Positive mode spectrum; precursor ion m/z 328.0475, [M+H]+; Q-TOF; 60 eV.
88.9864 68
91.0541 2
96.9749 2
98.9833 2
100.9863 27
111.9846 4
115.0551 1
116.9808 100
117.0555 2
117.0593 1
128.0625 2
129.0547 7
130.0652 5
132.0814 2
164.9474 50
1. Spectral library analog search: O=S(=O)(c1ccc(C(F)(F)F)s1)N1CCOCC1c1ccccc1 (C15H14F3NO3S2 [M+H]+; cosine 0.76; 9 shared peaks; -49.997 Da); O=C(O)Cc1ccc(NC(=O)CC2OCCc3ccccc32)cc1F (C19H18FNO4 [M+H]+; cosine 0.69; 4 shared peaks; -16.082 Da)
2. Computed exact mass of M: 327.0399
3. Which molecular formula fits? C14H14FNO3S2
4. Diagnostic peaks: 91.0541 = benzyl/tropylium
5. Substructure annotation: sulfonamide; benzene ring; morpholine; thiophene; aryl fluoride
6. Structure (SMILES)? O=S(=O)(c1sccc1F)N1CCOCC1c1ccccc1
